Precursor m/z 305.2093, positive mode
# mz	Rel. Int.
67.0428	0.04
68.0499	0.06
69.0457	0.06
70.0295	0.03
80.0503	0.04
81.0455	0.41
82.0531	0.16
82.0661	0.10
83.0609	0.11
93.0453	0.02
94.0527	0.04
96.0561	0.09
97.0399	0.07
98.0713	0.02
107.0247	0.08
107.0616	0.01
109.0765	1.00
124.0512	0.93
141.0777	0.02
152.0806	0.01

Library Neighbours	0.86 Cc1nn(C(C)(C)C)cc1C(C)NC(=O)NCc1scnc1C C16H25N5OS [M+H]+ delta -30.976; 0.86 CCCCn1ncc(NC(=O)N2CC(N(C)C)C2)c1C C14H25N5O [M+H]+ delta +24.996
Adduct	[M+H]+
Neutral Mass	304.2012
Candidate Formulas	C17H27F3O (+2.0 ppm), C15H24N6O (+2.8 ppm), C17H33ClS (+9.4 ppm); 14 CHNOPSFCl formulas within 10 ppm
Formula	C15H24N6O
Precursor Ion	C15H25N6O+
Fragments	124.0512 C5H6N3O+; 109.0765 C6H9N2+; 107.0247 C5H3N2O+; 96.0561 C4H6N3+; 83.0609 C4H7N2+; 82.0531 C4H6N2+; 81.0455 C4H5N2+; 69.0457 C3H5N2+
Smiles	CCC(C)n1ncc(NC(=O)NC(C)c2cnn(C)c2)c1C
Instrument	Bruker timsTOF Pro 2
Collision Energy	60 eV
Ccs	178.7
